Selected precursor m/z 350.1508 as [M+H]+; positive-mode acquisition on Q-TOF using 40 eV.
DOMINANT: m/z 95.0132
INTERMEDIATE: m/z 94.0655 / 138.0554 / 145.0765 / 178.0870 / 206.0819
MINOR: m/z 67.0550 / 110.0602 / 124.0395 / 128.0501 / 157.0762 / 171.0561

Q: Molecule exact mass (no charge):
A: 349.1426
Q: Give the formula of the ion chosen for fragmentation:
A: C20H20N3O3+
Q: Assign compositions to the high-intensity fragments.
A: 206.0819 C11H12NO3+; 178.0870 C10H12NO2+; 145.0765 C9H9N2+; 95.0132 C5H3O2+; 94.0655 C6H8N+
Q: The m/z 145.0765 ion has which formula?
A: C9H9N2+
Q: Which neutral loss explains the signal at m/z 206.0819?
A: C9H8N2
Q: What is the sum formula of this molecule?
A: C20H19N3O3
Q: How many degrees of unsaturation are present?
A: 13
Q: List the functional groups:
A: amide, benzene ring, pyridine, piperidine, furan
Q: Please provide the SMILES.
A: O=C(Nc1ccc2ccccc2n1)C1CCCN(C(=O)c2ccco2)C1
